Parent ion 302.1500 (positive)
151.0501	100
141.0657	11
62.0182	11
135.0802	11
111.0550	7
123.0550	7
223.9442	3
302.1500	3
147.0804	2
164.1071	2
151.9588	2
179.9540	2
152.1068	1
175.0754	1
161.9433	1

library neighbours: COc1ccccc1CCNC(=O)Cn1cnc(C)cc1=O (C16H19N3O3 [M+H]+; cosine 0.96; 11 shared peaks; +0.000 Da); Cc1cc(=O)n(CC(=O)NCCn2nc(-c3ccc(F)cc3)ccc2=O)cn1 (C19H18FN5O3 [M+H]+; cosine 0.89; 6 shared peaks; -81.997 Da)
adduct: [M+H]+
neutral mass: 301.1426
formula: C16H19N3O3
rdbe: 9
groups: amide; methoxy; benzene ring; pyrimidine
smiles: COc1ccc(CCNC(=O)Cn2cncc(C)c2=O)cc1
instrument: Orbitrap ID-X
collision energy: 30% (normalized)
